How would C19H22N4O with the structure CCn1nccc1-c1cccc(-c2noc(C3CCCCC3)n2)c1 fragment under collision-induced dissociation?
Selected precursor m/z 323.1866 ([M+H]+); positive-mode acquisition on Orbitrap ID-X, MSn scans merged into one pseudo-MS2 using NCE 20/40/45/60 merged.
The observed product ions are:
s, above 30% of base peak at m/z 55.054 [C4H7+]	83.085 [C6H11+]	213.114 [C12H13N4+]	323.187 [C19H23N4O+].
m, 5-30% at m/z 185.082 [C10H9N4+]	198.103	214.098.
w, below 5% at m/z 90.034	116.049	117.057	131.060 [C8H7N2+]	186.066.
